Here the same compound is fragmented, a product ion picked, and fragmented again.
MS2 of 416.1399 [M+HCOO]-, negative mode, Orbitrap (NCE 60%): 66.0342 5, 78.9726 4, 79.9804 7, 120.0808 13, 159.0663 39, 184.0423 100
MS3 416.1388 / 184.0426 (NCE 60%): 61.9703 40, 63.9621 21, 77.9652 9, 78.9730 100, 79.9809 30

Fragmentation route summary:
C19H22N5O4S-, minus C13H14NO3 gives C6H8N4OS-
Which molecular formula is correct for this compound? C18H21N5O2S
Candidate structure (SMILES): Cc1ccc(C)c(S(=O)(=O)NCCNc2ccc(-n3cccc3)nn2)c1
Compound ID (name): N-(2-((6-(1H-pyrrol-1-yl)pyridazin-3-yl)amino)ethyl)-2,5-dimethylbenzenesulfonamide
